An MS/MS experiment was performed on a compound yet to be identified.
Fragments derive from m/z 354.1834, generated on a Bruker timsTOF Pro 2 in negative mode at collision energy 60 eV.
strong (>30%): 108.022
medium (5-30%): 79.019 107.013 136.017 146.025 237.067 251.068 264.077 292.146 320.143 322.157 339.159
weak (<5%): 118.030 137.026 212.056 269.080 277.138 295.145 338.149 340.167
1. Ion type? [M-H]-
2. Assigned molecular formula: C20H25N3O3
3. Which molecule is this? 2-hydroxy-5-methoxy-N-{[6-(4-methylpiperidin-1-yl)pyridin-3-yl]methyl}benzamide
4. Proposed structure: COc1ccc(O)c(C(=O)NCc2ccc(N3CCC(C)CC3)nc2)c1
